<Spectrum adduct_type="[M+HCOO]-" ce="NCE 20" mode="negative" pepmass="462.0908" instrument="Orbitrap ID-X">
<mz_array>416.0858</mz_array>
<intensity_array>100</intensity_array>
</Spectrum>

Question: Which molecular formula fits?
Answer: C18H19N5O3S2
Question: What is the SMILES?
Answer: Cc1ccc(S(N)(=O)=O)cc1C(=O)N1CCN(c2ncnc3sccc23)CC1
